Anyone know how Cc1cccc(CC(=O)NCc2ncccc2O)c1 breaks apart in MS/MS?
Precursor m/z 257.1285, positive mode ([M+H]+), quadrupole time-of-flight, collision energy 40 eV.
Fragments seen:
strong (>30%): 108.045 [C6H6NO+] 105.071 [C8H9+]
medium (5-30%): 103.055 [C8H7+] 80.050 [C5H6N+] 77.039 [C6H5+]
weak (<5%): 125.072 [C6H9N2O+] 79.055 [C6H7+]
